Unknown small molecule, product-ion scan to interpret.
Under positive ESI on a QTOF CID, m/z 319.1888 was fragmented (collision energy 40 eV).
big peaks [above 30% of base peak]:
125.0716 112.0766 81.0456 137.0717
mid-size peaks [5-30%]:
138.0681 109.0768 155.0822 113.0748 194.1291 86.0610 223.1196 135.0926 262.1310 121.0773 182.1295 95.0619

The [M+H]+ assignment implies a neutral mass of 319.1888 - 1.0073 = 318.1815 Da.
10 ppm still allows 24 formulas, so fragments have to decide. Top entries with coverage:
C12H23FN6O3 -0.1 ppm, 92%
C13H27N4O3P -1.7 ppm, 95%
C15H22N6O2 +3.5 ppm, 97%
C12H26N6O2S -7.1 ppm, 92%
C14H26N2O6 +7.7 ppm, 82%
Coverage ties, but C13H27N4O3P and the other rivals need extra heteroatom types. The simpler C15H22N6O2 is right (+3.5 ppm; RDBE 8).
With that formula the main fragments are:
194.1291 C10H16N3O+, loss of C5H7N3O
155.0822 C7H11N2O2+, loss of C8H12N4
138.0681 C6H8N3O+, loss of C9H15N3O
137.0717 C7H9N2O+, loss of C8H14N4O
125.0716 C6H9N2O+, loss of C9H14N4O
112.0766 C6H10NO+, loss of C9H13N5O
109.0768 C6H9N2+, loss of C9H14N4O2
86.0610 C4H8NO+, loss of C11H15N5O
81.0456 C4H5N2+, loss of C11H18N4O2
Solution: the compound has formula C15H22N6O2 and SMILES CN1CCOC(CNC(=O)Cn2cccn2)C1c1ccnn1C.
